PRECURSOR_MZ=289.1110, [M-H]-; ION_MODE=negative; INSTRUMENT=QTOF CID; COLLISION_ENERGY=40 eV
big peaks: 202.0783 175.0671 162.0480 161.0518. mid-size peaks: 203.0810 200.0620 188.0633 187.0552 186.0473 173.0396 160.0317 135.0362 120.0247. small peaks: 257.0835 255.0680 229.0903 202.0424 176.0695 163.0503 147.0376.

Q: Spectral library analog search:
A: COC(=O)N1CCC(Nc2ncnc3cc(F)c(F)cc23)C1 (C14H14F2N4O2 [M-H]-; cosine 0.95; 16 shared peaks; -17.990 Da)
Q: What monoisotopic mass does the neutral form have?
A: 290.1179
Q: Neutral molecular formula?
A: C14H15FN4O2
Q: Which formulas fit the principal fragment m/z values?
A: 202.0783 C11H9FN3-; 186.0473 C10H5FN3-; 175.0671 C10H8FN2-; 162.0480 C8H5FN3-; 161.0518 C9H6FN2-
Q: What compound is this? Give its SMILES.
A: COC(=O)N1CCC(Nc2ncnc3ccc(F)cc23)C1
